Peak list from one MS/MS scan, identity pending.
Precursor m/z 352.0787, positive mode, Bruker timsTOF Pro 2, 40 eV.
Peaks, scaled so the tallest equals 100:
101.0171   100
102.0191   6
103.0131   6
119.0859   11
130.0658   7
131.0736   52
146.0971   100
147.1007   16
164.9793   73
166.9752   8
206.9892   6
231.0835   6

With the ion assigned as [M+H]+, the free molecule has mass 352.0787 - 1.0073 = 351.0714.
The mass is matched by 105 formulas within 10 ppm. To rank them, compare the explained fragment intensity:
C12H18FN3O4S2 -2.4 ppm, 99%
C15H17N3O3S2 +0.8 ppm, 96%
C8H23ClN5O2PS2 -1.4 ppm, 95%
Candidate C15H17N3O3S2 preferred (+0.8 ppm, RDBE 9); candidates such as C12H18FN3O4S2 achieve the same coverage only with more heteroatom kinds.
Peak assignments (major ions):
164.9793 C3H5N2O2S2+, loss of C12H13NO
146.0971 C10H12N+, loss of C5H6N2O3S2
131.0736 C9H9N+, loss of C6H9N2O3S2
119.0859 C9H11+, loss of C6H7N3O3S2
101.0171 C3H5N2S+, loss of C12H13NO3S
Give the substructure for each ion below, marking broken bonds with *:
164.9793 *Nc1ncc(S(*)(=O)=O)s1
146.0971 *N1CCc2cc(C)c(C)cc21
119.0859 *Cc1cc(C)c(C)cc1*
101.0171 *Nc1ncc(*)s1
This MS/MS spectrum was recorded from CC(=O)Nc1ncc(S(=O)(=O)N2CCc3cc(C)c(C)cc32)s1, which has the formula C15H17N3O3S2.
